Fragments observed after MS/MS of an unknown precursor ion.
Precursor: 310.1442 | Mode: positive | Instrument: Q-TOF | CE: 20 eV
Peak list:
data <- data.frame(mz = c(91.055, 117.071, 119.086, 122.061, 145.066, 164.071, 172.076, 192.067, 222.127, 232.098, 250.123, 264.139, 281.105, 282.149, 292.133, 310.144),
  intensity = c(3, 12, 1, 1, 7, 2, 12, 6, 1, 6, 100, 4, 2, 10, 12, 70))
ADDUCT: [M+H]+
FORMULA: C19H19NO3
GROUPS: carboxylic acid, amide, benzene ring
SMILES: O=C(O)CCc1ccc(NC(=O)C2(c3ccccc3)CC2)cc1
